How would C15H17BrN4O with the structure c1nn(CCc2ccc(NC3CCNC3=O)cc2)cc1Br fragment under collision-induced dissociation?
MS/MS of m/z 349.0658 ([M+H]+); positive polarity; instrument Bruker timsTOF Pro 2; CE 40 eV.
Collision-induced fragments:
strong (>30%): 146.0970 203.1186
medium (5-30%): 119.0733
weak (<5%): 119.0861
CCS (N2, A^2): 167.7
